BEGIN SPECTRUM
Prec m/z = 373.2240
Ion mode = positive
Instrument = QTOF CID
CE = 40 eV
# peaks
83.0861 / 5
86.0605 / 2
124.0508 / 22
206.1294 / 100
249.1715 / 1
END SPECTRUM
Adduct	[M+H]+
Formula	C20H28N4O3
Smiles	Cc1ccc(C2COCCN2C(=O)Nc2cn(C)nc2C2CCCCC2)o1
